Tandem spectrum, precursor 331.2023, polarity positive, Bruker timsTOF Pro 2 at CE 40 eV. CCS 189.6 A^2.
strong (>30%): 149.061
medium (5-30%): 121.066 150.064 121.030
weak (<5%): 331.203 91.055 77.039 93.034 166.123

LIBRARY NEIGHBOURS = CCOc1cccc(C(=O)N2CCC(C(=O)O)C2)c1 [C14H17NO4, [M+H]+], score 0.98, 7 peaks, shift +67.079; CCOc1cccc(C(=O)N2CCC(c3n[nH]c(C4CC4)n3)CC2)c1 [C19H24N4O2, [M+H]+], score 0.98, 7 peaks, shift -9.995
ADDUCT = [M+H]+
CANDIDATE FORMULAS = C16H27FN2O4 (-1.4 ppm), C19H26N2O3 (+2.1 ppm), C17H23FN6 (-5.4 ppm); 25 CHNOPSFCl formulas within 10 ppm
FORMULA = C19H26N2O3
DIAGNOSTIC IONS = 77.039 = phenyl
SMILES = CCOc1cccc(C(=O)N2CC3(CCNCC3)C3COCC32)c1
